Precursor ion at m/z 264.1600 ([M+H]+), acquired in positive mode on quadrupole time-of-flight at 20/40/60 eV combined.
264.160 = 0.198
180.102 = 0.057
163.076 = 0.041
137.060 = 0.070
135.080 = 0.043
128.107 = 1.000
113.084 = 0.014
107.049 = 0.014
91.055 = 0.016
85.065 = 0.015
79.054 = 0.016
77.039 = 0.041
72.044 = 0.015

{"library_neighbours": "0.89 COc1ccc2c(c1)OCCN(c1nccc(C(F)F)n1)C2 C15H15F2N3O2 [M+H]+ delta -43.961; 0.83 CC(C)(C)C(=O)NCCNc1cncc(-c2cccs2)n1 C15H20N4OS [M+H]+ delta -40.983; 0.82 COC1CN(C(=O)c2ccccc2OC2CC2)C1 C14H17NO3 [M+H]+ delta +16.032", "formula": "C15H21NO3", "diagnostic_ions": "77.039 = phenyl", "rdbe": "6", "smiles": "C(=O)(N1CCOc2cc(OC)ccc2C1)C(C)(C)C", "name": "1-(8-methoxy-2,3,4,5-tetrahydro-1,4-benzoxazepin-4-yl)-2,2-dimethylpropan-1-one"}
